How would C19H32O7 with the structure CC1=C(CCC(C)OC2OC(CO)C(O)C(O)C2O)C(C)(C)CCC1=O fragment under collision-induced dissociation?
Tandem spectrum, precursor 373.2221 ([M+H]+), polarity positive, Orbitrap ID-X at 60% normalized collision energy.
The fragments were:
BIG PEAKS [>30%]:
85.028 [C4H5O2+]; 95.085 [C7H11+]; 109.101 [C8H13+]; 111.080 [C7H11O+]; 119.085 [C9H11+]; 123.080 [C8H11O+]; 133.101 [C10H13+]; 137.096 [C9H13O+]
